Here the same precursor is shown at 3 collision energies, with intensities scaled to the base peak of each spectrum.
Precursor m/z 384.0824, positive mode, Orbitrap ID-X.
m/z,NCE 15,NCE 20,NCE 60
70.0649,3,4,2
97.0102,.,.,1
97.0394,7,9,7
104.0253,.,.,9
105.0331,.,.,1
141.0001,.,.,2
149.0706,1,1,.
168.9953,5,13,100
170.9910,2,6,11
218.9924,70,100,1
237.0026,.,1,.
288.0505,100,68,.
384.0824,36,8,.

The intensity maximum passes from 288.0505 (C12H12F2NO3S+) at low energy to 168.9953 (C7H5O3S+) at high energy.
Adduct	[M+H]+
Fragments	288.0505 C12H12F2NO3S+, 218.9924 C8H5F2O3S+, 170.9910 C7H4FO2S+, 168.9953 C7H5O3S+
Formula	C16H15F2N3O4S
Smiles	O=C(c1ccccc1S(=O)(=O)C(F)F)N1CCC(Oc2cccnn2)C1
